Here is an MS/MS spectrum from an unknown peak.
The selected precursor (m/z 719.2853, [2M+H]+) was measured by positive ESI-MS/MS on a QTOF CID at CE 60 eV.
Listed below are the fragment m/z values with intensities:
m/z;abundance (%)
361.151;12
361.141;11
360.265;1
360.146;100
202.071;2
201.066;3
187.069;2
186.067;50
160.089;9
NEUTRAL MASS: 359.1382
PRECURSOR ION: C40H35N10O4+
FRAGMENTS: 360.146 C20H18N5O2+; 186.067 C10H8N3O+; 160.089 C9H10N3+
FORMULA: C20H17N5O2
SMILES: Cc1c(C(=O)Nc2ccc3nc(C4CC4)oc3c2)cnn1-c1ccccn1
